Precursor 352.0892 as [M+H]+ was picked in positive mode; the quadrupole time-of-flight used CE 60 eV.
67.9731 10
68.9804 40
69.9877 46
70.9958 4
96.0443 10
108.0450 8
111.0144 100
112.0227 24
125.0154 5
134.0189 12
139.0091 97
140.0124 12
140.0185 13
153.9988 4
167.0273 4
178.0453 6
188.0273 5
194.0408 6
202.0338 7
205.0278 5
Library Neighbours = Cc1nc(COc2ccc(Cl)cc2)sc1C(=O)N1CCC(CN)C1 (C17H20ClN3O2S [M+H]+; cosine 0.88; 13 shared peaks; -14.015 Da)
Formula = C16H18ClN3O2S
Fragments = 140.0185 C6H6NOS+; 112.0227 C5H6NS+; 111.0144 C5H5NS+
Diagnostic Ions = 125.0154 = chlorobenzyl
Groups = amide; primary amine; benzene ring; pyrrolidine; thiazole; aryl chloride
Name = (3S)-1-{2-[(4-chlorophenoxy)methyl]-4-methyl-1,3-thiazole-5-carbonyl}pyrrolidin-3-amine
Smiles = Cc1nc(COc2ccc(Cl)cc2)sc1C(=O)N1CCC(N)C1
